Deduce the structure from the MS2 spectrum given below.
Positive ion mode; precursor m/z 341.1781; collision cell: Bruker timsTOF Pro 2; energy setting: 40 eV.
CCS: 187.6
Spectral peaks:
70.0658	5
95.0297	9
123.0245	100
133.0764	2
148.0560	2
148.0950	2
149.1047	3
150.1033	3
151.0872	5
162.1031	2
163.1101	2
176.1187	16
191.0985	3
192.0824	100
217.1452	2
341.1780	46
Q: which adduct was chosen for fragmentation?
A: [M+H]+
Q: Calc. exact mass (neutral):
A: 340.1699
Q: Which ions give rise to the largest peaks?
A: 192.0824 C11H11FNO+, 176.1187 C10H14N3+, 123.0245 C7H4FO+
Q: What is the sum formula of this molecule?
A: C19H21FN4O
Q: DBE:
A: 11
Q: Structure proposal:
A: c1(C2CC2)nc(C)cc(N2CCN(C(=O)c3ccc(F)cc3)CC2)n1
